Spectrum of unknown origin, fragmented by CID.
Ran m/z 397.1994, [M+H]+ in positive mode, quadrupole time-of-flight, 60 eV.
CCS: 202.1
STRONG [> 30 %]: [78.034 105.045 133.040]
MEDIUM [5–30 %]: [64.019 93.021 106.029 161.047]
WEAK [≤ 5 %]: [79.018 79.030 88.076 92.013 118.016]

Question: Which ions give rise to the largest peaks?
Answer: 161.047 C7H5N4O+, 88.076 C4H10NO+, 78.034 C5H4N+
Question: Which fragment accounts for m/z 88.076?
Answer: C4H10NO+
Question: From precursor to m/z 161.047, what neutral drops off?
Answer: C13H20N2O2
Question: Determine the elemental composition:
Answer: C20H24N6O3
Question: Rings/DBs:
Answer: 12
Question: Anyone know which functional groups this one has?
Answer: amide, methoxy, tertiary amine, benzene ring, pyridine, morpholine
Question: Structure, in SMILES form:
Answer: COc1ccc(C(CNC(=O)c2cnc3c(c2)nnn3C)N2CCOCC2)cc1
